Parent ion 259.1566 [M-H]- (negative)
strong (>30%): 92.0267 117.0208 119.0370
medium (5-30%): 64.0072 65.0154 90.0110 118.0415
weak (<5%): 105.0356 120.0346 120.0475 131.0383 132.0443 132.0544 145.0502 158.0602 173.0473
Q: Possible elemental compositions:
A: C14H20N4O (+0.6 ppm), C14H28S2 (+2.4 ppm), C9H20F4N4 (+5.6 ppm); 8 CHNOPSFCl formulas within 10 ppm
Q: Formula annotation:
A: C14H20N4O
Q: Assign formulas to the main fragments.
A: 119.0370 C5H3N4-, 117.0208 C5HN4-, 92.0267 C4H2N3-
Q: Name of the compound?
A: 5-({[(2S,3R)-2-tert-butyloxolan-3-yl]methyl}amino)pyrazine-2-carbonitrile
Q: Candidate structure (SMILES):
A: CC(C)(C)C1OCCC1CNc1cnc(C#N)cn1
Q: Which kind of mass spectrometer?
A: Bruker timsTOF Pro 2
Q: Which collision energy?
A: 60 eV
Q: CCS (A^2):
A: 165.9
